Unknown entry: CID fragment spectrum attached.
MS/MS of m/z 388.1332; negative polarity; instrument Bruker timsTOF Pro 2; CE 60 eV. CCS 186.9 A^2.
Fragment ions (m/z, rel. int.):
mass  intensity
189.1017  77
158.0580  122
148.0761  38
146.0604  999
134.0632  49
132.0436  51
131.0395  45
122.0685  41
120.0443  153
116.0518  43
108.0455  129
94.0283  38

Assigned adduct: [M+HCOO]-. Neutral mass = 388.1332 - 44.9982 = 343.1350 Da.
59 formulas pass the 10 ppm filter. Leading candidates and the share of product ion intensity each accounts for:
C18H21N3O2S -1.3 ppm, 100%
C16H15F2N7 -2.0 ppm, 100%
C11H21N9S2 -3.3 ppm, 100%
Coverage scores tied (C18H21N3O2S, C16H15F2N7); formula set to C18H21N3O2S (-1.3 ppm, RDBE 10).
Peak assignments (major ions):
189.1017 C11H13N2O-, loss of C8H9NO3S
146.0604 C9H8NO-, loss of C10H14N2O3S
132.0436 C8H6NO-, loss of C11H16N2O3S
120.0443 C7H6NO-, loss of C12H16N2O3S
116.0518 C8H6N-, loss of C11H16N2O4S
108.0455 C6H6NO-, loss of C13H16N2O3S
94.0283 C5H4NO-, loss of C14H18N2O3S
Substructure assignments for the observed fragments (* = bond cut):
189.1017 *N1CC2CC(C1)c1cccc(=O)n1C2
146.0604 *C1CC(*)c2cccc(=O)n2C1
108.0455 *Cn1c(*)cccc1=O
94.0283 *c1cccc(=O)n1*
Structure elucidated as Cc1cscc1CNC(=O)N1CC2CC(C1)c1cccc(=O)n1C2; its formula is C18H21N3O2S.
